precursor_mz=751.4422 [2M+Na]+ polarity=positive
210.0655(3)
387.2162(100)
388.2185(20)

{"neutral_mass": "364.2263", "formula": "C22H28N4O", "smiles": "CN(Cc1ccc(C(C)(C)C)cc1)C(=O)NCCc1cn2ccccc2n1", "name": "1-[(4-tert-butylphenyl)methyl]-3-(2-{imidazo[1,2-a]pyridin-2-yl}ethyl)-1-methylurea", "instrument": "Bruker timsTOF Pro 2", "collision_energy": "40 eV", "ccs": "277.1"}
